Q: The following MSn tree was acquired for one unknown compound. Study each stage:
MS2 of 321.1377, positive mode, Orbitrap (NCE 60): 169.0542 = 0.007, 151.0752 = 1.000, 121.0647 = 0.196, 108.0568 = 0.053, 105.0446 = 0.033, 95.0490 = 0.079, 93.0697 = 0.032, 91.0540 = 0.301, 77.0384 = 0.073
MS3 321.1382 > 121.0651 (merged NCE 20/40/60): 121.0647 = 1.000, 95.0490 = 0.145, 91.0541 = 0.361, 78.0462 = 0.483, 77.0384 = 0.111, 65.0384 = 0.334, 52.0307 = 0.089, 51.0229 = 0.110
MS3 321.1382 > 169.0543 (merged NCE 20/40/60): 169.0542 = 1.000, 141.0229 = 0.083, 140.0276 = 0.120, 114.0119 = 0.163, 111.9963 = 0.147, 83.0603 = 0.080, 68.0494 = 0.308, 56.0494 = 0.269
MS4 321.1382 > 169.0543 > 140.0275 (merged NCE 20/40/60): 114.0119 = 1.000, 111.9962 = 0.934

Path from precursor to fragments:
C15H21N4O2S+ -(C7H12N4OS)-> C8H9O+
C15H21N4O2S+ -(C9H12O2)-> C6H9N4S+ -(CH3N)-> C5H6N3S+
{"adduct": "[M+H]+", "formula": "C15H20N4O2S", "smiles": "N1(Cc2cc(OC)cc(OC)c2)CCN(c2cnsn2)CC1"}
